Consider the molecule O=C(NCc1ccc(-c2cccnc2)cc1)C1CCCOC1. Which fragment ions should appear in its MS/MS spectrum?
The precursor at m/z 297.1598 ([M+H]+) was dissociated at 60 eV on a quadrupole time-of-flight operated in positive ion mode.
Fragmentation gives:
91.055:4[C7H7+] 115.055:3 141.071:7 154.066:13[C11H8N+] 155.074:10[C11H9N+] 156.082:7[C11H10N+] 166.066:3[C12H8N+] 167.074:37[C12H9N+] 168.081:72[C12H10N+] 169.089:100[C12H11N+] 183.093:29[C12H11N2+]
Collision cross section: 185.4
